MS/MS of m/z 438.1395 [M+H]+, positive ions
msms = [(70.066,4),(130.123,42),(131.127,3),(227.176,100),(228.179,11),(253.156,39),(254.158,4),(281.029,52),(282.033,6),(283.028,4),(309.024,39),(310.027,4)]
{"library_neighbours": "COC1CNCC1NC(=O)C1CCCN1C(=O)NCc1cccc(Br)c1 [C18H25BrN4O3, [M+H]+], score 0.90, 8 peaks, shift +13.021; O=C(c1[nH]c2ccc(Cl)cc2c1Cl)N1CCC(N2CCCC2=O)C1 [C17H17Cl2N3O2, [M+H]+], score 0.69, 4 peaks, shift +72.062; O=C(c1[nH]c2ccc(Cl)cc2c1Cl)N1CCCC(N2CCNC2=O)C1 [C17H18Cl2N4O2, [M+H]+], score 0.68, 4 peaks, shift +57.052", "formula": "C20H28BrN3O3", "fragments": "309.024 C13H14BrN2O2+; 281.029 C12H14BrN2O+; 253.156 C13H21N2O3+; 227.176 C12H23N2O2+; 130.123 C7H16NO+; 70.066 C4H8N+", "smiles": "CCOC1CCN(C(=O)C2CCCN2C(=O)NCc2cccc(Br)c2)CC1", "instrument": "Bruker timsTOF Pro 2", "collision_energy": "20 eV", "ccs": "205.5"}
